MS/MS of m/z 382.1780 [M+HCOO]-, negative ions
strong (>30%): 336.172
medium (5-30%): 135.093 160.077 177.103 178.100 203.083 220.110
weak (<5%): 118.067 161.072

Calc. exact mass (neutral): 337.1790. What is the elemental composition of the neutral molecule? C20H23N3O2. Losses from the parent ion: CH2O2 (formic acid from the adduct) to 336.172. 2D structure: CC(=O)Nc1cccc(C(C)NC(=O)NC2Cc3ccccc3C2)c1. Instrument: Bruker timsTOF Pro 2. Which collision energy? 20/40/60 eV combined. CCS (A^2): 197.9.
